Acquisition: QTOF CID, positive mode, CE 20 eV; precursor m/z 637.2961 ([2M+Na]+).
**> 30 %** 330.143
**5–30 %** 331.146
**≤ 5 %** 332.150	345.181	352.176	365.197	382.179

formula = C15H21N3O4
fragments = 330.143 C15H21N3NaO4+
rdbe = 7
